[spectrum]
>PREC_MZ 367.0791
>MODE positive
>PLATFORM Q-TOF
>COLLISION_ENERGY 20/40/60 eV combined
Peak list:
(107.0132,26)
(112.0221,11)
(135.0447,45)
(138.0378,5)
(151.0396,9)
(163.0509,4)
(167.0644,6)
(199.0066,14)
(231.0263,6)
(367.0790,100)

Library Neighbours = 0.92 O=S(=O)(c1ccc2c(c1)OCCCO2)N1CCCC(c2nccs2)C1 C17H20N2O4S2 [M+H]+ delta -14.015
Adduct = [M+H]+
Formula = C16H18N2O4S2
Groups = sulfonamide; benzene ring; piperidine; thiazole
Name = 1-(2,3-dihydro-1,4-benzodioxine-6-sulfonyl)-3-(1,3-thiazol-2-yl)piperidine
Smiles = O=S(=O)(c1ccc2c(c1)OCCO2)N1CCCC(c2nccs2)C1
